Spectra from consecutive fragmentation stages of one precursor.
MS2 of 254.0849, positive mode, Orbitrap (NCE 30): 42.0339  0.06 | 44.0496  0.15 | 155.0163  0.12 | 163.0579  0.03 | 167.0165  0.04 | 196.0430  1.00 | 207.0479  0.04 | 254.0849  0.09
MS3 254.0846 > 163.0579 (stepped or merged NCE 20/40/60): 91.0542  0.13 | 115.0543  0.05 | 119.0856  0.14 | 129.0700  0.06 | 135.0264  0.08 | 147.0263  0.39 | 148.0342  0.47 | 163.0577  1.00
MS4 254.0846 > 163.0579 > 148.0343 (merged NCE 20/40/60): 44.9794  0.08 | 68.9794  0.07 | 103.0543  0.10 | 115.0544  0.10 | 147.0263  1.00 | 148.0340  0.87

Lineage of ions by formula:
C12H16NO3S+ -(C2H5NO3)-> C10H11S+ -(CH3)-> C9H8S+
1. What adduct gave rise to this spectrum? [M+H]+
2. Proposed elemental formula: C12H15NO3S
3. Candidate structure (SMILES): O=C(O)c1cc2c(s1)C1(CCNCC1)OCC2
